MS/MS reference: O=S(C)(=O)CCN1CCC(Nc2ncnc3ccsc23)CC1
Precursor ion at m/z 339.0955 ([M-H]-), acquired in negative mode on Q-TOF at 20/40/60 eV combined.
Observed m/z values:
DOMINANT [above 30% of base peak]: [233.087 [C11H13N4S-]]
INTERMEDIATE [5-30%]: [149.018 [C7H5N2S-] 150.013 [C6H4N3S-] 339.096 [C14H19N4O2S2-]]
MINOR [below 5%]: [176.028 [C8H6N3S-] 202.045 [C10H8N3S-]]
